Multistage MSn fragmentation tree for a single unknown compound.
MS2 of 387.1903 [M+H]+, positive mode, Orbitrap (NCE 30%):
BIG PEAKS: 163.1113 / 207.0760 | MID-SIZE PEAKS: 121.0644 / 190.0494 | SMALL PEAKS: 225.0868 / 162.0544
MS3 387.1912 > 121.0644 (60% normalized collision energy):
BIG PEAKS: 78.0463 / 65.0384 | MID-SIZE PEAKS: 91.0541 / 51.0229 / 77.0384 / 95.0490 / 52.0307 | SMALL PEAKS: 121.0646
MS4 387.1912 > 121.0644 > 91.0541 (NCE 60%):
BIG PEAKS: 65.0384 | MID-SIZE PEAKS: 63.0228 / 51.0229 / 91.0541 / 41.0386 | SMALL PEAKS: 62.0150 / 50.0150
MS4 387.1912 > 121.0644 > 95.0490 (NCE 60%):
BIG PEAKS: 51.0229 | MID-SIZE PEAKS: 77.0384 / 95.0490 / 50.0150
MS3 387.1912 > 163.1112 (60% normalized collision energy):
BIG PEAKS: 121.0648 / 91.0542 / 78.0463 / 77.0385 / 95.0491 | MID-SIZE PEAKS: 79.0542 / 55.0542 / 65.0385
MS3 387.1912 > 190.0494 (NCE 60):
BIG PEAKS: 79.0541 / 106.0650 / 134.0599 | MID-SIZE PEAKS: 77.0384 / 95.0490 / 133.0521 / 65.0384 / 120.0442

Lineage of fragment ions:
C21H27N2O5+ -(C13H18N2O4)-> C8H9O+ -(CH2O)-> C7H7+
C21H27N2O5+ -(C13H18N2O4)-> C8H9O+ -(C2H2)-> C6H7O+
C21H27N2O5+ -(C10H12N2O4)-> C11H15O+
C21H27N2O5+ -(C11H19NO2)-> C10H8NO3+
- What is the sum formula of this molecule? C21H26N2O5
- Inferred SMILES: COc1ccc(CC(C)(C)NCC(O)c2cc(O)cc3c2OCC(=O)N3)cc1
- Annotated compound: Olodaterol
